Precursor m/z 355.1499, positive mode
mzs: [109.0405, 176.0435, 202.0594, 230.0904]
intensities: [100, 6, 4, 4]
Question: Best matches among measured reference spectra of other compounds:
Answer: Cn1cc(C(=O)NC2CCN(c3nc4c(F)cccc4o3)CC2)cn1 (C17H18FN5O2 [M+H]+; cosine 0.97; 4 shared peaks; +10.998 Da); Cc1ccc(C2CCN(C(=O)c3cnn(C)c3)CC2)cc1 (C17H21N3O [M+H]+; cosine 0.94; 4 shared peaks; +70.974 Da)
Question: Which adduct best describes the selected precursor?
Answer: [M+H]+
Question: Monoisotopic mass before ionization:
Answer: 354.1416
Question: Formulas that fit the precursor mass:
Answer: C17H26N2O2S2 (-2.7 ppm), C15H17F3N6O (+2.9 ppm), C22H23FOS (-7.7 ppm); 75 CHNOPSFCl formulas within 10 ppm
Question: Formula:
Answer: C15H17F3N6O
Question: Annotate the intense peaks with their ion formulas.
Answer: 230.0904 C10H11F3N3+; 202.0594 C8H7F3N3+; 176.0435 C6H5F3N3+; 109.0405 C5H5N2O+
Question: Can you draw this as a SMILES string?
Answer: Cn1cc(C(=O)NC2CCN(c3nccc(C(F)(F)F)n3)CC2)cn1
Question: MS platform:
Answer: Bruker timsTOF Pro 2
Question: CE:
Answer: 40 eV
Question: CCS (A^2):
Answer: 181.2
